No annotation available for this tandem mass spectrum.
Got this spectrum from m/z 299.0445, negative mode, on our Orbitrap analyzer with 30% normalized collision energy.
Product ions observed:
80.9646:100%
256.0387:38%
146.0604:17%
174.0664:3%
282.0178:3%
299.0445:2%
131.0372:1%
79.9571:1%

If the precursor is [M-H]-, then M = 299.0445 + 1.0073 = 300.0518 Da.
Exam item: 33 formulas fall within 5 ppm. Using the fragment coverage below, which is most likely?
C9H16O9S +0.9 ppm, 62%
C9H15F2N2O3PS +2.9 ppm, 73%
C10H12N4O5S -3.5 ppm, 100%
C8H11F3N4O3S +4.6 ppm, 73%
The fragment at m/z 174.0664 argues against C8H11F3N4O3S, since only C10H12N4O5S gives a fit, namely C9H8N3O-.
Fragments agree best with C10H12N4O5S, which has 7 rings plus double bonds and a -3.5 ppm error.
Identify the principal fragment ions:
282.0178 C10H8N3O5S-, loss of ammonia (H3N)
256.0387 C9H10N3O4S-, loss of isocyanic acid (CHNO)
174.0664 C9H8N3O-, loss of CH3NO4S
146.0604 C9H8NO-, loss of CH3N3O4S
80.9646 HO3S-, loss of C10H10N4O2
Fragment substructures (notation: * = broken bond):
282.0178 *C(=O)N=Nc1cc2c(cc1O)N(C)C(S(=O)(=O)O)C2
256.0387 *N=Nc1cc2c(cc1O)N(C)C(S(=O)(=O)O)C2
174.0664 *N=Nc1cc2c(cc1O)N(C)C(*)C2
146.0604 *c1cc2c(cc1O)N(C)C(*)C2
Assigned: Carbazochrome sulfonic acid / C10H12N4O5S / CN1c2cc(O)c(N=NC(N)=O)cc2CC1S(=O)(=O)O
Record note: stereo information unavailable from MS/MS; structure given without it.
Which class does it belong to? Organoheterocyclic compounds > Indoles and derivatives
